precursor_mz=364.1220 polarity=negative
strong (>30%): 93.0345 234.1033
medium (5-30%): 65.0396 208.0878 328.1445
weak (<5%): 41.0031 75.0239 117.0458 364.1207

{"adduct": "[M+Cl]-", "candidate_formulas": "C21H19N3O (-0.6 ppm), C13H29ClNO4P (+1.0 ppm), C13H21ClFN7 (-1.5 ppm); 22 CHNOPSFCl formulas within 5 ppm", "formula": "C21H19N3O", "smiles": "c1ccc(Nc2nc3ccccc3n2CCOc2ccccc2)cc1", "instrument": "Orbitrap ID-X, MSn scans merged into one pseudo-MS2", "collision_energy": "NCE 15/20/40/60 merged"}
